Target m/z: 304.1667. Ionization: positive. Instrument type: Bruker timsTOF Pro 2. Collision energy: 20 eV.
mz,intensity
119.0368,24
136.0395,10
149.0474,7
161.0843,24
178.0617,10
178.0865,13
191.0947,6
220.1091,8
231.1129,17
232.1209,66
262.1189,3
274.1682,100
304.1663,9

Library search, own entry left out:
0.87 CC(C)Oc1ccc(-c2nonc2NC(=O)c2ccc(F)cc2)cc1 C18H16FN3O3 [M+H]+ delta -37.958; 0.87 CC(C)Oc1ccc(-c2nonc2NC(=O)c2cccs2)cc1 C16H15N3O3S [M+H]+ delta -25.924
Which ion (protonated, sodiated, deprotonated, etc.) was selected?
[M+H]+
Elemental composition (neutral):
C16H21N3O3
Which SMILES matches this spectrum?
CCCCC(=O)Nc1nonc1-c1ccc(OC(C)C)cc1
Can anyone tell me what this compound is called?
N-{4-[4-(propan-2-yloxy)phenyl]-1,2,5-oxadiazol-3-yl}pentanamide
